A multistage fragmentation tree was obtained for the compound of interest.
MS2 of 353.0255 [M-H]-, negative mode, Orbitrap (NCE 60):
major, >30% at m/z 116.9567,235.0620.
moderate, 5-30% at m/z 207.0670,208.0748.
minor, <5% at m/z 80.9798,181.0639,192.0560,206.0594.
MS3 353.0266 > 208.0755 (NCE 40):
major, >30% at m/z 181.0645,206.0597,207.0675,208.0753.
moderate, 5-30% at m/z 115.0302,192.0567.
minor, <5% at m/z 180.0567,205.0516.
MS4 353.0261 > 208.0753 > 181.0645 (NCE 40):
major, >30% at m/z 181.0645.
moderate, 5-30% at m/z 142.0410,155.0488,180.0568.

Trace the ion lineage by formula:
C17H10ClN4OS- -(C5H2ClOS)-> C12H8N4- -(CHN)-> C11H7N3-
Formula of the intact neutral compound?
C17H11ClN4OS
Tentative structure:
c1cc(NC(=O)c2cc(Cl)cs2)ccc1-c1nc2ccncc2[nH]1
